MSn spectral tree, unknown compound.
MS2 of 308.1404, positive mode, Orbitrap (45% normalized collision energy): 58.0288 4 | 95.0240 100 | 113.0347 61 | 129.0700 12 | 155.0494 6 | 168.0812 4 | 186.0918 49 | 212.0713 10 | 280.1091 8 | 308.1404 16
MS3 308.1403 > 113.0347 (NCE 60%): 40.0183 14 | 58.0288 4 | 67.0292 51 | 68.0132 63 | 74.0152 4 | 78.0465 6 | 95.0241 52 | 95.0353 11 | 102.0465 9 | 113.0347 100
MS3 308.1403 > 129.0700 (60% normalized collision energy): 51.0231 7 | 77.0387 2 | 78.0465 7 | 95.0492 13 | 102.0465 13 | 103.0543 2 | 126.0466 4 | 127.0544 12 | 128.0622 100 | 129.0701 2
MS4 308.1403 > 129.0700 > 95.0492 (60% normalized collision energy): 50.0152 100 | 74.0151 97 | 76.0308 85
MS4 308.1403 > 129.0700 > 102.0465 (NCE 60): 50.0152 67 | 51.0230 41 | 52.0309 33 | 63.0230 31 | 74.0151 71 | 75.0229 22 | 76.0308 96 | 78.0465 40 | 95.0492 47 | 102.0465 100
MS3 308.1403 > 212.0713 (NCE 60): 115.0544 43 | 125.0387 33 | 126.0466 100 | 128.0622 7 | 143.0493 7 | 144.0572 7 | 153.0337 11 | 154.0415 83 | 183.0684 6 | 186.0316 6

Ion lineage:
C18H18N3O2+ -(C8H9N3O2)-> C10H9+ -(C2H3)-> C8H6+
C18H18N3O2+ -(C5H8N2)-> C13H10NO2+
Q: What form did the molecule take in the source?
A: [M+H]+
Q: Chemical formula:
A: C18H17N3O2
Q: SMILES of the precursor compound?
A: CNC(=O)c1ccc2cc(C3(O)CCn4cncc43)ccc2c1
Q: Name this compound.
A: Orteronel
